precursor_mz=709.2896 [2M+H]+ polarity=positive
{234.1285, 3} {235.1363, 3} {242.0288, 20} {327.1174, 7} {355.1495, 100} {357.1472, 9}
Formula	C17H23FN2O3S
Fragments	327.1174 C15H20FN2O3S+; 234.1285 C14H17FNO+
Smiles	O=C(c1ccc(F)c(S(=O)(=O)N2CCC2)c1)N1CCCCCCC1
Instrument	Bruker timsTOF Pro 2
Collision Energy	60 eV
Ccs	255.4
